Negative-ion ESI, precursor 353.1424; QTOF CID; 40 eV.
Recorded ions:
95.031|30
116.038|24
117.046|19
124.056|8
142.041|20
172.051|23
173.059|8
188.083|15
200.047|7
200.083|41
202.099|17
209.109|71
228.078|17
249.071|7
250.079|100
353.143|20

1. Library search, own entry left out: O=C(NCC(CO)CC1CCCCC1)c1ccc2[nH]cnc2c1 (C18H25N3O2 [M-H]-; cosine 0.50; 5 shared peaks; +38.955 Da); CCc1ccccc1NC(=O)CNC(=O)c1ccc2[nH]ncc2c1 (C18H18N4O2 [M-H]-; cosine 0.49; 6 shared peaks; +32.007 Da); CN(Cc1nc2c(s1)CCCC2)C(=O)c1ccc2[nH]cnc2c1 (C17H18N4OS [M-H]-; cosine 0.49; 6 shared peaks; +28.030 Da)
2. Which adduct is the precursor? [M-H]-
3. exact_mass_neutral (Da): 354.1492
4. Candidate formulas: C19H19FN4O2 (+1.3 ppm), C16H23ClF4N2 (+3.1 ppm), C19H24F2O2S (+8.9 ppm); 66 CHNOPSFCl formulas within 10 ppm
5. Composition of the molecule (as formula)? C19H19FN4O2
6. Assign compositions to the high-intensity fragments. 209.109 C11H14FN2O-, 200.083 C11H10N3O-, 95.031 C6H4F-
7. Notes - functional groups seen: amide; benzene ring; imidazole; aryl fluoride
8. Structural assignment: CCN(CC(=O)NCc1ccc(F)cc1)C(=O)c1ccc2[nH]cnc2c1
9. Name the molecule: 2-[1-(1H-1,3-benzodiazol-5-yl)-N-ethylformamido]-N-[(4-fluorophenyl)methyl]acetamide
